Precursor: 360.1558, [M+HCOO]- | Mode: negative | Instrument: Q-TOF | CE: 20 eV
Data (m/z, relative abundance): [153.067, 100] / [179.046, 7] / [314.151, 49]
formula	C17H21N3O3
smiles	CCc1ccc(CNC(=O)NCC(=O)NCc2ccco2)cc1
